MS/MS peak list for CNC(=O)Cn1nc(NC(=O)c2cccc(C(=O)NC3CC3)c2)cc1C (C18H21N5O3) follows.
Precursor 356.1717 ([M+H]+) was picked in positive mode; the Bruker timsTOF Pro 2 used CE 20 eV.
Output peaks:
mz,intensity,formula
356.173,100,C18H22N5O3+
299.115,94,C15H15N4O3+
258.088,32,
228.077,26,C12H10N3O2+
271.120,19,C14H15N4O2+
338.162,14,C18H20N5O2+
242.093,6,C13H12N3O2+
297.135,4,C16H17N4O2+
317.126,4,
